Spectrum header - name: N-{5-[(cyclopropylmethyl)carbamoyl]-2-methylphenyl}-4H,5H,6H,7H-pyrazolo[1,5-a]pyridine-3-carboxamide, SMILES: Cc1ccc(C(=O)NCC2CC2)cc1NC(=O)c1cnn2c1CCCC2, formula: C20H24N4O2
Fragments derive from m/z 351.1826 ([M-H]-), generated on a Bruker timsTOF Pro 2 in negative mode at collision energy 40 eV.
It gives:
S [> 30 %] at m/z 119.061	121.077	132.045	203.119	229.098.
M [5–30 %] at m/z 93.046	106.067	333.173	351.182.
